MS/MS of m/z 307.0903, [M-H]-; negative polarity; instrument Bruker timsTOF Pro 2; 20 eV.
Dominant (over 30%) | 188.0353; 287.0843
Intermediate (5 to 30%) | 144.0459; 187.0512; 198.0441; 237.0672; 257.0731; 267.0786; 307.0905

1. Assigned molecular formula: C15H14F2N2O3
2. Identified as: 3-[4,4-difluoro-2-(hydroxymethyl)pyrrolidine-1-carbonyl]-1,2-dihydroisoquinolin-1-one
3. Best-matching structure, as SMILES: O=C(c1cc2ccccc2c(=O)[nH]1)N1CC(F)(F)CC1CO
